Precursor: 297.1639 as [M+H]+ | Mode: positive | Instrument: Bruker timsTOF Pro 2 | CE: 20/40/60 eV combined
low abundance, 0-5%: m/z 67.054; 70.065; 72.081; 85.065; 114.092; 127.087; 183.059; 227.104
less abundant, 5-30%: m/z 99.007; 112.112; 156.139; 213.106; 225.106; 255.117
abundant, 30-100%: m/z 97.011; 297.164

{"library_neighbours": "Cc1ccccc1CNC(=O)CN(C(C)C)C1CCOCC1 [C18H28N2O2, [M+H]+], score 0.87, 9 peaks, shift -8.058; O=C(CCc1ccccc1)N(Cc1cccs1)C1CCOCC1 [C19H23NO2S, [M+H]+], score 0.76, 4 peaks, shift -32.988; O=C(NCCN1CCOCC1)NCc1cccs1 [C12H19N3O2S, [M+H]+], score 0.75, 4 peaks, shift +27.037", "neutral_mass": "296.1558", "formula": "C15H24N2O2S", "smiles": "CC(C)N(CC(=O)NCc1cccs1)C1CCOCC1"}
